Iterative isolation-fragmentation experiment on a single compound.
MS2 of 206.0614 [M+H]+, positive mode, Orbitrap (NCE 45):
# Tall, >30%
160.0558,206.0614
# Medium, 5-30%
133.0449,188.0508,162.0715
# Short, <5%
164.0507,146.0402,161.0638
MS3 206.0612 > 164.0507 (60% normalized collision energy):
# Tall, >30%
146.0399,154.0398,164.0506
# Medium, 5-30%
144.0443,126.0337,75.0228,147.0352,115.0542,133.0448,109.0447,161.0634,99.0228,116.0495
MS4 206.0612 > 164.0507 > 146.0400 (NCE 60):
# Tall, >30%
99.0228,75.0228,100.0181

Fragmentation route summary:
C11H9FNO2+ -(C2H2O)-> C9H7FNO+ -(H2O)-> C9H5FN+
Elemental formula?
C11H8FNO2
Identify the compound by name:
7-fluoro-2-methylquinoline-3-carboxylic acid
Propose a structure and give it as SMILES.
Cc1nc2cc(F)ccc2cc1C(=O)O
